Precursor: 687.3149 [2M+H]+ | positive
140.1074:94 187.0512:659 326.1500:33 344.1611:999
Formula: C18H21N3O4
Fragments: 344.1611 C18H22N3O4+, 326.1500 C18H20N3O3+, 187.0512 C10H7N2O2+, 140.1074 C8H14NO+
Rdbe: 10
Smiles: Cc1nc(-c2cccc(C(=O)N3CCCCC3CCC(=O)O)c2)no1
Instrument: Bruker timsTOF Pro 2
Collision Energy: 20/40/60 eV combined
Ccs: 250.9
